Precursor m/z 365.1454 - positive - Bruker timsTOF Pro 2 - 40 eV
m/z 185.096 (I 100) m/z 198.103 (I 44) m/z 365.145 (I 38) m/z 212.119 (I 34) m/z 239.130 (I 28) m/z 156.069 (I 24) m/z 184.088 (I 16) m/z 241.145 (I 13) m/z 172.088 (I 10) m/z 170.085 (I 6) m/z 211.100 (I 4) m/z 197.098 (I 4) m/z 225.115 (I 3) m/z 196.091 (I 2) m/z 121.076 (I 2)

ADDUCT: [M+H]+
FORMULA: C17H21FN4O2S
SMILES: O=S(=O)(CCCF)N1CCN(c2ccnc(-c3ccccc3)n2)CC1
NAME: 4-[4-(3-fluoropropanesulfonyl)piperazin-1-yl]-2-phenylpyrimidine
